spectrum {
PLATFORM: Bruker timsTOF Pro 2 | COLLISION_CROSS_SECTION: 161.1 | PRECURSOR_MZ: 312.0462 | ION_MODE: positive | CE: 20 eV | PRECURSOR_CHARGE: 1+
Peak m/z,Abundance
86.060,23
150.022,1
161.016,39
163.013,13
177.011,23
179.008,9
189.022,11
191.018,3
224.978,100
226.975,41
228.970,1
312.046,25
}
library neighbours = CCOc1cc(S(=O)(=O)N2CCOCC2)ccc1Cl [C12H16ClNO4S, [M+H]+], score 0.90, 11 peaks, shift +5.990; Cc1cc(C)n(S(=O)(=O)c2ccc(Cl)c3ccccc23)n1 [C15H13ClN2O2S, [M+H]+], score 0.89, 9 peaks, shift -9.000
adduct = [M+H]+
neutral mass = 311.0383
candidate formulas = C13H6FN7S (-0.1 ppm), C14H14ClNO3S (+2.0 ppm), C8H14F4NO3PS (+6.8 ppm), C12H13ClF3NOS (+9.9 ppm); 76 CHNOPSFCl formulas within 10 ppm
formula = C14H14ClNO3S
fragments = 224.978 C10H6ClO2S+; 161.016 C10H6Cl+; 86.060 C4H8NO+
groups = sulfonamide; benzene ring; morpholine; aryl chloride
smiles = c1ccc2c(S(=O)(=O)N3CCOCC3)ccc(Cl)c2c1
